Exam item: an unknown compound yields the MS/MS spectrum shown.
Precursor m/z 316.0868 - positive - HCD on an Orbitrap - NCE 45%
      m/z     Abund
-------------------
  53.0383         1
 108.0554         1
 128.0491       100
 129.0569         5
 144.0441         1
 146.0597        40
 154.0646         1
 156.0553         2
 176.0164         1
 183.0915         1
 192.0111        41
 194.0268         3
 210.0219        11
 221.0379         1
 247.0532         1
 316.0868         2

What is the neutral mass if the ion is [M+H]+? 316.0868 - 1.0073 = 315.0795 Da.
Mass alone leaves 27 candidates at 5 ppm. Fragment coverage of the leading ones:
C14H13N5O2S +1.7 ppm, 100%
C11H14FN5O3S -2.0 ppm, 100%
C13H18ClN3O2S -4.1 ppm, 98%
Fragment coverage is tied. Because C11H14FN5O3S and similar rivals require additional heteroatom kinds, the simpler C14H13N5O2S is chosen (+1.7 ppm; RDBE 11).
Reading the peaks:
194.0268 C9H8NO2S+, loss of C5H6N4
192.0111 C9H6NO2S+, loss of C5H8N4
129.0569 C9H7N+, loss of C5H7N4O2S
The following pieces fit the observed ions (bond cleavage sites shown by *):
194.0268 *S(=O)(=O)c1cccc2cccnc12
192.0111 *S(=O)(=O)c1cccc2cccnc12
129.0569 *c1cccc2cccnc12
Conclusion: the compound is O=S(=O)(c1cccc2cccnc12)N1CC(n2nccn2)C1, formula C14H13N5O2S.
